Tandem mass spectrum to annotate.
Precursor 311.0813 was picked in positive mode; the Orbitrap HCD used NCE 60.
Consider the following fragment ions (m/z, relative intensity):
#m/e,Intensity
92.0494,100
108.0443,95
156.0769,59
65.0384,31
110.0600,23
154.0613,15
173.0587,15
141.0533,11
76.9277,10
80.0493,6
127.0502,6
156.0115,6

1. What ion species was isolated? [M+H]+
2. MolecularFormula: C12H14N4O4S
3. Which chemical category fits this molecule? Benzenoids > Benzene and substituted derivatives > Benzenesulfonamides
4. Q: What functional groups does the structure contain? methoxy; aniline nitrogen; sulfonamide; benzene ring; pyrimidine
5. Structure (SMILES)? COc1cc(NS(=O)(=O)c2ccc(N)cc2)nc(OC)n1
6. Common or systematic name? sulfadimethoxine
